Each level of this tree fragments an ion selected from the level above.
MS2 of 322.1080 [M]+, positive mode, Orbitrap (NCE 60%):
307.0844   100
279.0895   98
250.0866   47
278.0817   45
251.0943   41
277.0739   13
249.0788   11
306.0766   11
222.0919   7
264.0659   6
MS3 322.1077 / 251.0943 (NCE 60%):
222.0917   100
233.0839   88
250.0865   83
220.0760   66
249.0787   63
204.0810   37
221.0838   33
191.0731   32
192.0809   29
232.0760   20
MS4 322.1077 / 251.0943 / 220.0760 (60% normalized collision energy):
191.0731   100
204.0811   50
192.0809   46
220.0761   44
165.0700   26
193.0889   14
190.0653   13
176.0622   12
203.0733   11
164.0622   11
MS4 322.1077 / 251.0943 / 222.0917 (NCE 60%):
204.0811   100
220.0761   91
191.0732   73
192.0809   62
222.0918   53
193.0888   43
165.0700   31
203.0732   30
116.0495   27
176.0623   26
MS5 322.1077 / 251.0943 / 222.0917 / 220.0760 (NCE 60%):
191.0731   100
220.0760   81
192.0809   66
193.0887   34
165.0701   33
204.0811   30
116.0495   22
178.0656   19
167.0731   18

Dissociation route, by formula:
C19H16NO4+, minus C3H3O2 gives C16H13NO2+, minus CH3O gives C15H10NO+
C19H16NO4+, minus C3H3O2 gives C16H13NO2+, minus CHO gives C15H12NO+, minus H2 gives C15H10NO+
Formula: C19H16NO4+
Class: Protoberberine alkaloids and derivatives
Name: Groenlandicine
Smiles: c1c2[n+](cc3c4c(ccc13)OCO4)CCc1cc(O)c(OC)cc1-2
Main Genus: Coptis
